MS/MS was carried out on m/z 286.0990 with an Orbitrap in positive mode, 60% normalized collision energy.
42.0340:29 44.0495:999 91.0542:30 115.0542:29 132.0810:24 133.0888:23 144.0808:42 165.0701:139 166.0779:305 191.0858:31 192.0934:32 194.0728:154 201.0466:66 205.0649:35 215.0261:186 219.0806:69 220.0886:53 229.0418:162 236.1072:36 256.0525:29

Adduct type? [M+H]+
Which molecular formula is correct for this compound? C17H16ClNO
Neutral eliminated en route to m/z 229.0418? C3H7N
What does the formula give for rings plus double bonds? 10
Which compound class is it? Organoheterocyclic compounds > Benzoxepines > Dibenzoxepines
So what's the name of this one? Asenapine
Top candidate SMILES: CN1CC2c3ccccc3Oc3ccc(Cl)cc3C2C1
